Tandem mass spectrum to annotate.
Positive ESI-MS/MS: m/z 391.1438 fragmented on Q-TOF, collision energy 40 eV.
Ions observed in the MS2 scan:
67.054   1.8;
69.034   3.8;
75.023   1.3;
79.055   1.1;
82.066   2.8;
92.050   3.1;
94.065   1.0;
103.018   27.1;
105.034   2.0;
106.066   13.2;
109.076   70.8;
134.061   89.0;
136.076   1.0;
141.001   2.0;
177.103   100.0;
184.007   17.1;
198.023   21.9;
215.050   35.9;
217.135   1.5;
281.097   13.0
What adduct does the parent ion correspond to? [M+H]+. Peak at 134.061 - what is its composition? C8H8NO+. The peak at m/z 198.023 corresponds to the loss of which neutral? C10H15N3O. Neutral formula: C18H22N4O4S. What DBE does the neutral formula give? 10. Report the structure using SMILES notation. CNC(=O)c1ccc(S(=O)(=O)NC2(c3noc(C4CC4)n3)CCCC2)cc1.
